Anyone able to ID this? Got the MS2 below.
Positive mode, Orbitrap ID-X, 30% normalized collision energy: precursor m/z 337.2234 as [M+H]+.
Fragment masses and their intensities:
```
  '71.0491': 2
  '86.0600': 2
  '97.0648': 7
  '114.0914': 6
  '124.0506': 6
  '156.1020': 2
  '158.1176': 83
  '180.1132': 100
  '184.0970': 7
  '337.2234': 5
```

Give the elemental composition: C17H28N4O3
What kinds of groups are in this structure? urea; morpholine; pyrazole
Putative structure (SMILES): CCCCn1ncc(NC(=O)N2CCOCC2C2CCCO2)c1C
